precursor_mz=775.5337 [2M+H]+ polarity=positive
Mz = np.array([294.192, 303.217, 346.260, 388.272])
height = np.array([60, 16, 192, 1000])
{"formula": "C21H33N5O2", "precursor_ion": "C42H67N10O4+", "fragments": "388.272 C21H34N5O2+; 346.260 C19H32N5O+; 294.192 C14H24N5O2+", "smiles": "CC(=O)N1CCN(c2nnc(C3CC3)n2CC2CCCO2)CC12CCCCC2", "instrument": "Bruker timsTOF Pro 2", "collision_energy": "20/40/60 eV combined", "ccs": "280.9"}
